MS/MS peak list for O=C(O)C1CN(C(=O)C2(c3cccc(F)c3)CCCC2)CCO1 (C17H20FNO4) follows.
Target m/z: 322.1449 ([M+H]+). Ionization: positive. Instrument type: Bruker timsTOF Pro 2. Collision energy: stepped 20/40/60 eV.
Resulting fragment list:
ProductMz	83.0297	109.0458	132.0662	163.0927	322.1456
RelativeIntensity	3	100	7	99	6
assignment	-	C7H6F+	C5H10NO3+	C11H12F+	C17H21FNO4+
Ion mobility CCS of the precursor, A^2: 168.2
